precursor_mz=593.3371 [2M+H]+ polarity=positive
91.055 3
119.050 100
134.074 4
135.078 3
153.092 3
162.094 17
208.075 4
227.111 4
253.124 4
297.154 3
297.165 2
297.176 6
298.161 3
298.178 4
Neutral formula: C17H20N4O. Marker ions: 91.055 = benzyl/tropylium. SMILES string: CN(C)C(=O)c1cccc(CN2CCc3cncnc3C2)c1. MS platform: Bruker timsTOF Pro 2. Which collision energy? 60 eV. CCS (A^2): 230.7.
